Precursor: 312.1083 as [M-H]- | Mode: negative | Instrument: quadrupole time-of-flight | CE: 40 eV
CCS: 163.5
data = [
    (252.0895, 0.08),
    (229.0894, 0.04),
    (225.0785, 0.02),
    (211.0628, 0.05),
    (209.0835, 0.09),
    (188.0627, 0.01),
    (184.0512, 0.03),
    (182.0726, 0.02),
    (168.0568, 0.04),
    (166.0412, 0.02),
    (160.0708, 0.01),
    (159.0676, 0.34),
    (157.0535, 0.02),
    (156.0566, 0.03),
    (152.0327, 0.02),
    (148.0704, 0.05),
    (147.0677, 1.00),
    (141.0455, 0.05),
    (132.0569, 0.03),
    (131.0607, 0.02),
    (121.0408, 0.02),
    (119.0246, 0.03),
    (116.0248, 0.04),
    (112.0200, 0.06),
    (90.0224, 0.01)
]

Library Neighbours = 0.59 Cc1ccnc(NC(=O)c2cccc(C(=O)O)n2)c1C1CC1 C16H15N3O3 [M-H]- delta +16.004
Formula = C13H14F3N5O
Precursor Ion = C13H13F3N5O-
Smiles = Cc1nnc(N2CC(C(N)=O)C(C(F)(F)F)C2)c(C#N)c1C
